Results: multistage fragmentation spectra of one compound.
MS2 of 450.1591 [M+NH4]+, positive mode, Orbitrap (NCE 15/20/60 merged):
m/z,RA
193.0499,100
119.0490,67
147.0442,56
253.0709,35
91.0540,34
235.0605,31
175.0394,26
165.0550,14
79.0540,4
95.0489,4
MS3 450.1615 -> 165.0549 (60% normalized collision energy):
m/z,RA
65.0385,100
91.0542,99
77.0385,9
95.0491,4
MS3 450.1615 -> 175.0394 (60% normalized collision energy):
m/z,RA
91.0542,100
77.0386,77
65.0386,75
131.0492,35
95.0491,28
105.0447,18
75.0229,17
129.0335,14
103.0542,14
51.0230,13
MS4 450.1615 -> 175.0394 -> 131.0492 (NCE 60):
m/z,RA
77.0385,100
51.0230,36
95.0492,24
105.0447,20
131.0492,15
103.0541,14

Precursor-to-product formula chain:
C18H28NO12+ -(C9H19NO9)-> C9H9O3+
C18H28NO12+ -(C8H21NO9)-> C10H7O3+ -(CO2)-> C9H7O+
1. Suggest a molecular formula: C18H24O12
2. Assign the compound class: Prenol lipids / Terpene glycosides
3. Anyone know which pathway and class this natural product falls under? Terpenoids; Monoterpenoids; Iridoids monoterpenoids
4. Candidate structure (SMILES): CC(=O)OCC1=CC(O)C2C(C(=O)O)=COC(OC3OC(CO)C(O)C(O)C3O)C12
5. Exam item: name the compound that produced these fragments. Asperulosidic acid
